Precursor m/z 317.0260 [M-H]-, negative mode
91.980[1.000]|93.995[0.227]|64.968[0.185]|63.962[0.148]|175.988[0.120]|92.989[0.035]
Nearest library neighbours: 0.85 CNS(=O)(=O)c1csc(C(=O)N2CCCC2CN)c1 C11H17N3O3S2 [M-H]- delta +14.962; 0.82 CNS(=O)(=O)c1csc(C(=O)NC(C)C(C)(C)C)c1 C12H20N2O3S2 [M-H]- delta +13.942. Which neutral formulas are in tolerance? C12H7FN6O2S (-0.8 ppm), C13H11N4O2PS (-2.4 ppm), C11H14N2O5S2 (-3.6 ppm), C10H6F4N6S (+6.9 ppm); 92 CHNOPSFCl formulas within 10 ppm. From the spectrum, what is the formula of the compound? C11H14N2O5S2. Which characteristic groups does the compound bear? carboxylic acid, amide, sulfonamide, pyrrolidine, thiophene. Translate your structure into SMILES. CNS(=O)(=O)c1csc(C(=O)N2CCC(C(=O)O)C2)c1. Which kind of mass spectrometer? Bruker timsTOF Pro 2. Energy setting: 60 eV. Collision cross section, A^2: 186.2.
